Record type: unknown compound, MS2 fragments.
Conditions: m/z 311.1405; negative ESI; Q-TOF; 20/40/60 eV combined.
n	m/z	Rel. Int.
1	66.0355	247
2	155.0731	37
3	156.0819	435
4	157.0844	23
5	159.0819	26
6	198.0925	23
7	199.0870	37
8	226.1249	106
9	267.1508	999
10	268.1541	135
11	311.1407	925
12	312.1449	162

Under [M-H]-, neutral M equals 311.1405 + 1.0073 = 312.1478 Da.
10 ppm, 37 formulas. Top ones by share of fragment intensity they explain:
C9H22FN6O3P +0.9 ppm, 87%
C18H20N2O3 +1.2 ppm, 84%
C11H17FN8O2 +6.2 ppm, 87%
Equal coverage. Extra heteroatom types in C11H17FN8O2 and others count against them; C18H20N2O3 stands (+1.2 ppm, RDBE 10).
Subformula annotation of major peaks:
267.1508 C17H19N2O-, loss of carbon dioxide (CO2)
199.0870 C12H11N2O-, loss of C6H8O2
156.0819 C11H10N-, loss of C7H9NO3
66.0355 C4H4N-, loss of C14H15NO3
The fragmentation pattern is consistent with c1cc(C(=O)NC(C)(C(=O)O)C2CC2)ccc1Cn1cccc1, formula C18H20N2O3.
